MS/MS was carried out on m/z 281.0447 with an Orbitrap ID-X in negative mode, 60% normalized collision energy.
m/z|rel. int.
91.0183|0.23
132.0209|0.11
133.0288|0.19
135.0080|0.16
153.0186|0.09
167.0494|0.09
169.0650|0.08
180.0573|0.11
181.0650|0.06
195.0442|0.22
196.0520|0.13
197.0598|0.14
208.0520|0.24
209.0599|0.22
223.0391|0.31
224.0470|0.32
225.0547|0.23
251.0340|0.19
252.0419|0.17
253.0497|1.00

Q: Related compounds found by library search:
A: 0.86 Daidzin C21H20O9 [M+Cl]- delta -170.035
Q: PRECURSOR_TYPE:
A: [M-H]-
Q: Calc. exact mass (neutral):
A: 282.0528
Q: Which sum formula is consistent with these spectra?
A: C16H10O5
Q: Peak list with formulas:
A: 253.0497 C15H9O4-, 224.0470 C14H8O3-, 223.0391 C14H7O3-
Q: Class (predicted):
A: Phenylpropanoids and polyketides / Isoflavonoids
Q: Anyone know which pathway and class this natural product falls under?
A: Shikimates and Phenylpropanoids; Isoflavonoids
Q: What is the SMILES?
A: O=c1c(-c2ccc3c(c2)OCO3)coc2cc(O)ccc12
Q: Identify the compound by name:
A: Pseudobaptigenin
Q: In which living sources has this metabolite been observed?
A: Trifolium pratense, Spatholobus suberectus, Dalbergia spruceana, Dalbergia frutescens
